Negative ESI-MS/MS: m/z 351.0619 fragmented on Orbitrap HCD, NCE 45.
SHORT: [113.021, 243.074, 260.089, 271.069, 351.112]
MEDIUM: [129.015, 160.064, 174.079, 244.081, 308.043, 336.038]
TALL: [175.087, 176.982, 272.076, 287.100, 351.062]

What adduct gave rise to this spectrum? [M-H]-. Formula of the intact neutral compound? C16H14F2N2O3S. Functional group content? lactam; aniline nitrogen; sulfonamide; benzene ring; aryl fluoride. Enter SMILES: CN1C(=O)CCc2cc(NS(=O)(=O)c3cc(F)cc(F)c3)ccc21. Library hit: 3,5-difluoro-N-(1-methyl-2-oxo-1,2,3,4-tetrahydroquinolin-6-yl)benzene-1-sulfonamide.
